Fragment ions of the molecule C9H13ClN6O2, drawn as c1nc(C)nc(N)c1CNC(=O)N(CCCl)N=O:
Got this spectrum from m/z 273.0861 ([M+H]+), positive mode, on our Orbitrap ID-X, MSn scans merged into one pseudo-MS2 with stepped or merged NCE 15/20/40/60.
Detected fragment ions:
W below 5%: m/z 194.1035 [C8H12N5O+]
M 5-30%: m/z 54.0337; 122.0712 [C6H8N3+]
S above 30% of base peak: m/z 81.0445; 165.0769 [C7H9N4O+]
